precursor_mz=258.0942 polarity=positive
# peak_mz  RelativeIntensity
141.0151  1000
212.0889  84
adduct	[M+H]+
neutral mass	257.0863
formula	C12H13F2NO3
fragments	212.0889 C11H12F2NO+; 141.0151 C7H3F2O+
smiles	CCCN(CC(=O)O)C(=O)c1cccc(F)c1F
instrument	Bruker timsTOF Pro 2
collision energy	20 eV
ccs	149.8
